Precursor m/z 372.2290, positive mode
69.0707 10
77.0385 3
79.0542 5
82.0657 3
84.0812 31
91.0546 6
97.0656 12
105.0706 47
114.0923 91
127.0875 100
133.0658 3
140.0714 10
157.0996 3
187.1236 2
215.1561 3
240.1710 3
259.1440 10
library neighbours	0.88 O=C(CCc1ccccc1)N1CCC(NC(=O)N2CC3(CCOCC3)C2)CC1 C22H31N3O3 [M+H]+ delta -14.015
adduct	[M+H]+
formula	C21H29N3O3
fragments	259.1440 C15H19N2O2+; 140.0714 C7H10NO2+; 127.0875 C6H11N2O+; 114.0923 C6H12NO+; 105.0706 C8H9+; 97.0656 C6H9O+; 84.0812 C5H10N+; 69.0707 C5H9+
smiles	O=C(CCc1ccccc1)N1CCC(NC(=O)N2CCC3(COC3)C2)CC1
name	N-[1-(3-phenylpropanoyl)piperidin-4-yl]-2-oxa-6-azaspiro[3.4]octane-6-carboxamide
instrument	Bruker timsTOF Pro 2
collision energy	40 eV
ccs	193.3
